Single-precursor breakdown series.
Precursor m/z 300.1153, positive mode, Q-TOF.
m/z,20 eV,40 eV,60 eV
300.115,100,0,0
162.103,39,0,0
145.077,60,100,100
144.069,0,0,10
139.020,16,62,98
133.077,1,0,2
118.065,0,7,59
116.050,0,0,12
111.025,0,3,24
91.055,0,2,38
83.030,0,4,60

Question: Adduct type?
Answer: [M+H]+
Question: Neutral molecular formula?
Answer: C16H14FN3O2
Question: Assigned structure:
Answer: Cc1cccc2[nH]c(CNC(=O)c3ccc(O)cc3F)nc12
